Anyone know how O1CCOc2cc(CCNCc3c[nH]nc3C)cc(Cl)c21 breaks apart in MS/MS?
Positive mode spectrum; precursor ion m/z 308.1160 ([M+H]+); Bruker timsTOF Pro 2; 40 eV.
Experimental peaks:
95.0608 (999), 162.0676 (91), 175.0634 (42), 190.0867 (22), 197.0369 (327)
CCS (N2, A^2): 171.3
